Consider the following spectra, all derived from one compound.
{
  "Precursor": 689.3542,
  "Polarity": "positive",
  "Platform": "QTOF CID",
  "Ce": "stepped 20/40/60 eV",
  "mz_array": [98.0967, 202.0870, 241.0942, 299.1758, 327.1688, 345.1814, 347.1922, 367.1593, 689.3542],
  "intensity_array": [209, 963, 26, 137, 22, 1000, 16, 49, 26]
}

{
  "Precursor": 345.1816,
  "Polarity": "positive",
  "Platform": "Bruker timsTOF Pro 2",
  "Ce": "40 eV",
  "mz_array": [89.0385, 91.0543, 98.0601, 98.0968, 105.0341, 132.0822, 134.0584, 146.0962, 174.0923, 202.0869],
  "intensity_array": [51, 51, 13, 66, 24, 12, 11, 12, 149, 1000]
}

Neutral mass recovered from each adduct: 344.1735 from 689.3542 as [2M+H]+, 344.1743 from 345.1816 as [M+H]+.
Which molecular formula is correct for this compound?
C19H24N2O4
Fragment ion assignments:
from the [M+H]+ precursor, 202.0869 C12H12NO2+, 174.0923 C11H12NO+, 98.0968 C6H12N+, 91.0543 C7H7+, 89.0385 C7H5+
Annotated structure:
O=C(NC1(C(=O)O)CCCCC1)c1ccc(CN2CCCC2=O)cc1
What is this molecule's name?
1-{4-[(2-oxopyrrolidin-1-yl)methyl]benzamido}cyclohexane-1-carboxylic acid
